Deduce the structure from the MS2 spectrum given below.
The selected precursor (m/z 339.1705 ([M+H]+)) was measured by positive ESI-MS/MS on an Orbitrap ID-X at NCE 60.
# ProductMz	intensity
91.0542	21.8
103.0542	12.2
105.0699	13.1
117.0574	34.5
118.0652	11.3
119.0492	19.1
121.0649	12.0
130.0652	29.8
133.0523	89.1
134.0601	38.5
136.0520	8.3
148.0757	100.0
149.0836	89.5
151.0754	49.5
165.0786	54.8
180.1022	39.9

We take [M+H]+, so the intact neutral weighs 339.1705 - 1.0073 = 338.1632 Da.
My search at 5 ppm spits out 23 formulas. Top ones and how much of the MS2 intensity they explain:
C20H22N2O3 +0.5 ppm, 100%
C17H23FN2O4 -2.8 ppm, 100%
C15H23ClN6O +3.1 ppm, 91%
C14H23N6O2P +3.6 ppm, 100%
Rather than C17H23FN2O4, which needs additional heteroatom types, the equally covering C20H22N2O3 is selected (+0.5 ppm, RDBE 11).
Top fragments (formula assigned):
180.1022 C10H14NO2+, loss of C10H9NO
151.0754 C9H11O2+, loss of C11H12N2O
149.0836 C9H11NO+, loss of C11H12NO2
148.0757 C9H10NO+, loss of C11H13NO2
130.0652 C9H8N+, loss of C11H15NO3; indolylmethyl (quinolinium)
119.0492 C8H7O+, loss of C12H16N2O2
117.0574 C8H7N+, loss of C12H16NO3
105.0699 C8H9+, loss of C12H14N2O3
91.0542 C7H7+, loss of C13H16N2O3; benzyl/tropylium
Annotation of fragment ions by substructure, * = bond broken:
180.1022 *NCC(*)c1cccc(OC)c1OC
151.0754 *C(*)c1cccc(OC)c1OC
130.0652 *C(*)c1c[nH]c2ccccc12
117.0574 *c1c[nH]c2ccccc12
Best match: c1(C(CNC(C)=O)c2cccc(OC)c2OC)c[nH]c2ccccc12 [C20H22N2O3]
